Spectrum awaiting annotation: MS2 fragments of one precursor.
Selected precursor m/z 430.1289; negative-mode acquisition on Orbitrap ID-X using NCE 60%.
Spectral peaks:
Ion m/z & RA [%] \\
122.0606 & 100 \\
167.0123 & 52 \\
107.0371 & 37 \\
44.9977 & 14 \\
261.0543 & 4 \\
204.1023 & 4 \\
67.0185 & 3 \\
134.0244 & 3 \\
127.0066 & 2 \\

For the [M+HCOO]- case the neutral comes to 430.1289 - 44.9982 = 385.1307 Da.
60 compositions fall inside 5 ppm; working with C19H20ClN5O2 (+0.4 ppm; RDBE 12).
Observed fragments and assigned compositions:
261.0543 C12H10ClN4O-, loss of C8H11NO3
122.0606 C7H8NO-, loss of C13H13ClN4O3
67.0185 C4H3O-, loss of C16H18ClN5O3
Substructures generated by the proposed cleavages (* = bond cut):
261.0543 *C(=O)C1CCN(c2nnc3c(Cl)cccn23)CC1
122.0606 *Nc1cccc(OC)c1
Taken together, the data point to 1-{8-CHLORO-[1,2,4]TRIAZOLO[4,3-A]PYRIDIN-3-YL}-N-(3-METHOXYPHENYL)PIPERIDINE-4-CARBOXAMIDE (C19H20ClN5O2; COc1cccc(NC(=O)C2CCN(c3nnc4c(Cl)cccn34)CC2)c1).
